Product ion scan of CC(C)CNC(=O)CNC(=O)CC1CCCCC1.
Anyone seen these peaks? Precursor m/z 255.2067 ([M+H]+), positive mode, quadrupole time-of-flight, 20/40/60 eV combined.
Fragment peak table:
strong (>30%): 74.096 [C4H12N+] 97.101 [C7H13+] 131.118 [C6H15N2O+]
medium (5-30%): 125.096 [C8H13O+] 154.123 [C9H16NO+] 182.118 [C10H16NO2+]
weak (<5%): 114.092 [C6H12NO+] 237.196 [C14H25N2O+]
Collision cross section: 169.1
